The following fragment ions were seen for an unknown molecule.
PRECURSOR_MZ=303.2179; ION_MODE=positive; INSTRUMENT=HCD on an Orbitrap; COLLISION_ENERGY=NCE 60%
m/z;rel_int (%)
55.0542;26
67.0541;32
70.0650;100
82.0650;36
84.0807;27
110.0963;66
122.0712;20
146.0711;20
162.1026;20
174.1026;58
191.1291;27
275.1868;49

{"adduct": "[M+H]+", "precursor_ion": "C17H27N4O+", "fragments": "275.1868 C15H23N4O+; 191.1291 C10H15N4+; 174.1026 C10H12N3+; 110.0963 C7H12N+; 84.0807 C5H10N+; 82.0650 C5H8N+; 70.0650 C4H8N+; 67.0541 C5H7+", "formula": "C17H26N4O", "rdbe": "7", "groups": "tertiary amine; aniline nitrogen; pyrrolidine; pyrimidine", "smiles": "c1nc(NC2CCN(C3CCOCC3)C2)cc(C2CCC2)n1", "name": "6-cyclobutyl-N-[1-(oxan-4-yl)pyrrolidin-3-yl]pyrimidin-4-amine"}
